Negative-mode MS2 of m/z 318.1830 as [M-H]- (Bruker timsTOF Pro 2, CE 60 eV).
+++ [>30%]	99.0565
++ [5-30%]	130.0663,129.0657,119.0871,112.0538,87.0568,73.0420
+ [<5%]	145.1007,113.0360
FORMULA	C17H25N3O3
SMILES	CC(=O)NCC(=O)NCC(=O)NC(C)Cc1ccc(C)cc1C
